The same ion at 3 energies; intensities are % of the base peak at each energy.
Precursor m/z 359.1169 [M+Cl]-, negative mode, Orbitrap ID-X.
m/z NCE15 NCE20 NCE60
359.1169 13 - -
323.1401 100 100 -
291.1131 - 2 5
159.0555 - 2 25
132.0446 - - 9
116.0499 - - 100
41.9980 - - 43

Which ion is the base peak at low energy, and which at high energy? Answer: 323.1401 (C19H19N2O3-) and 116.0499 (C8H6N-), respectively.
Key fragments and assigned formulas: 323.1401 C19H19N2O3-; 116.0499 C8H6N-; 41.9980 CNO-. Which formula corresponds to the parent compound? C19H20N2O3. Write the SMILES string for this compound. COc1cccc(C(CNC(=O)c2cc3ccccc3[nH]2)OC)c1.
